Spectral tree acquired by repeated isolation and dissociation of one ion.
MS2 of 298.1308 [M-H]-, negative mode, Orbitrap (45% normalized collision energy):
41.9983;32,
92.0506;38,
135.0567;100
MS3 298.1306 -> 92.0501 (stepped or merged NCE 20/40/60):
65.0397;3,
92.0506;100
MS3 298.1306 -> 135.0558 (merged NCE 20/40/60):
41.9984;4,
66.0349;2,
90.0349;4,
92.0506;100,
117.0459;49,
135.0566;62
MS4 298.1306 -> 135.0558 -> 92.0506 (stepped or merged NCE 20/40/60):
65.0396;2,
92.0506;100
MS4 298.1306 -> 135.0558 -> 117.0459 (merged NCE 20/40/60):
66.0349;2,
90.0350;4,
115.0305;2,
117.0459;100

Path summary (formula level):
C15H16N5O2- -(C9H10N4O2)-> C6H6N-
C15H16N5O2- -(C8H9N3O)-> C7H7N2O- -(CHNO)-> C6H6N-
C15H16N5O2- -(C8H9N3O)-> C7H7N2O- -(H2O)-> C7H5N2-
- Candidate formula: C15H17N5O2
- Annotated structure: Cn1nnc2c1CC(C(=O)Nc1ccc(C(N)=O)cc1)CC2
